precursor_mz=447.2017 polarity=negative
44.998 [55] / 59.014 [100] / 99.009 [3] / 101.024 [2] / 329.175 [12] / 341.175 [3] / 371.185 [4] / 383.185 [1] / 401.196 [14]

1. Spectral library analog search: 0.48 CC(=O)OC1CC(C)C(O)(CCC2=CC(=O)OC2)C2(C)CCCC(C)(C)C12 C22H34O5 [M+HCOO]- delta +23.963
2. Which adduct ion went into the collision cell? [M+HCOO]-
3. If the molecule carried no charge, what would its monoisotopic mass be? 402.2042
4. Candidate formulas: C23H30O6 (-1.8 ppm), C19H32ClFN4S (+3.7 ppm), C16H35O9P (+4.0 ppm); 48 CHNOPSFCl formulas within 5 ppm
5. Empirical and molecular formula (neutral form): C23H30O6
6. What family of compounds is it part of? Lipids and lipid-like molecules > Steroids and steroid derivatives > Pregnane steroids
7. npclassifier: Terpenoids > Steroids
8. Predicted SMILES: C1(=O)C=CC2(C)C(=C1)CCC1C2C(O)CC2(C)C1CCC2(O)C(=O)COC(C)=O
9. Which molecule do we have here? prednisolone acetate
10. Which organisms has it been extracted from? Rehmannia glutinosa
11. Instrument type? Orbitrap ID-X
12. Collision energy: 20% (normalized)
